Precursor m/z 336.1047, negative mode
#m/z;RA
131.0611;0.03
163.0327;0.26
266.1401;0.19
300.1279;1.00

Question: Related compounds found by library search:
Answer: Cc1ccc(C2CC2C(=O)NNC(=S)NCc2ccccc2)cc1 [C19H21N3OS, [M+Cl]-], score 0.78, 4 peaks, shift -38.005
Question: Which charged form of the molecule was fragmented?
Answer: [M+Cl]-
Question: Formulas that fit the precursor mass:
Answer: C14H23NO4S (+1.7 ppm), C15H19N5S (-2.7 ppm), C16H25Cl2N (-3.7 ppm), C10H22F2N3O3P (-4.6 ppm); 14 CHNOPSFCl formulas within 5 ppm
Question: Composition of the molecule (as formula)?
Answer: C15H19N5S
Question: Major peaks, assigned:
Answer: 300.1279 C15H18N5S-
Question: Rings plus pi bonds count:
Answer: 9
Question: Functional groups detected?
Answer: aniline nitrogen, benzene ring
Question: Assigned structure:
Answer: Cc1ccc(NC(=S)NN(C)c2nc(C)cnc2C)cc1
Question: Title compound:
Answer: 2-(3,6-dimethyl-2-pyrazinyl)-2-methyl-N-(4-methylphenyl)hydrazinecarbothioamide
Question: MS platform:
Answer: Orbitrap ID-X
Question: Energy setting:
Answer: NCE 20
